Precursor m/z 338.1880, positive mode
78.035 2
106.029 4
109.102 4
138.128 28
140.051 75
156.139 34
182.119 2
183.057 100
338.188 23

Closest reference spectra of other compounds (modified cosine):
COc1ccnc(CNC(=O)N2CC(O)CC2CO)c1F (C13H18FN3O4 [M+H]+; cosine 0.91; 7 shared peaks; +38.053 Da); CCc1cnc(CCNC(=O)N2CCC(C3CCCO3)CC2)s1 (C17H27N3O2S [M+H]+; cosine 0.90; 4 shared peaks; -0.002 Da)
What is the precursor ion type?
[M+H]+
MolecularFormula:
C17H24FN3O3
Structure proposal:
COc1ccnc(CNC(=O)N2CCC3(O)CCCCC3C2)c1F
MS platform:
Bruker timsTOF Pro 2
Energy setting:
20/40/60 eV combined
CCS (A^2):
180.2
